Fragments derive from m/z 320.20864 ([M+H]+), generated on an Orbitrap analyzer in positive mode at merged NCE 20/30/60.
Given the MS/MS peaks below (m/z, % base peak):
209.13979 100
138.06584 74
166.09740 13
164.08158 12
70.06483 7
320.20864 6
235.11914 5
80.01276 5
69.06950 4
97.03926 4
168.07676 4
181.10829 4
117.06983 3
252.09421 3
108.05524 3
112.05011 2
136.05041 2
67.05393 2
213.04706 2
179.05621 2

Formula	C16H25N5O2
Rdbe	7
Groups	aniline nitrogen, urea, piperazine
Smiles	N1(c2ccc(OCC)nn2)CCN(C(=O)NC2CCCC2)CC1
